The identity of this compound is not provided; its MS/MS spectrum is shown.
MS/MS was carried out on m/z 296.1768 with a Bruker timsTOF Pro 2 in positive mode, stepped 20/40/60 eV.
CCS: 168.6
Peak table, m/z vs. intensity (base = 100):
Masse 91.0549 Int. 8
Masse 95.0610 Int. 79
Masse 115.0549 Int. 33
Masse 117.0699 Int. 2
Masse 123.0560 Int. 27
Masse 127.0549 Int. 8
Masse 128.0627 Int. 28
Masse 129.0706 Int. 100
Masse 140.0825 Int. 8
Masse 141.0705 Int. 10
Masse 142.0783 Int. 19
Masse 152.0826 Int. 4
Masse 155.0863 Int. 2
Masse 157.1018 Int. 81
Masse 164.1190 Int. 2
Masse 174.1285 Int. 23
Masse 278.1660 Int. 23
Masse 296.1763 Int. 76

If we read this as [M+H]+, the neutral should be 296.1768 - 1.0073 = 295.1695 Da.
Candidates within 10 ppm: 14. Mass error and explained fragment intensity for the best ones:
C15H22FN3O2 -0.3 ppm, 91%
C18H21N3O +3.6 ppm, 100%
C8H19F2N9O +4.9 ppm, 91%
C18H21N3O was retained as the molecular formula: +3.6 ppm, RDBE 10, best fragment agreement.
Peak-by-peak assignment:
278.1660 C18H20N3+, loss of water (H2O)
174.1285 C12H16N+, loss of C6H6N2O
157.1018 C12H13+, loss of C6H9N3O
142.0783 C11H10+, loss of C7H12N3O
129.0706 C10H9+, loss of C8H13N3O
128.0627 C10H8+, loss of C8H14N3O
123.0560 C6H7N2O+, loss of C12H15N
115.0549 C9H7+, loss of C9H15N3O
95.0610 C5H7N2+, loss of C13H15NO
The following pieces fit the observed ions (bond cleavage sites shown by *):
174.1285 *NCC1CC12CCc1ccccc12
157.1018 *CC1CC12CCc1ccccc12
142.0783 *C1CC12CCc1ccccc12
129.0706 *CC1(*)CCc2ccccc21
Taken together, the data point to Cc1cc(CC(=O)NCC2CC23CCc2ccccc23)n[nH]1 (C18H21N3O).
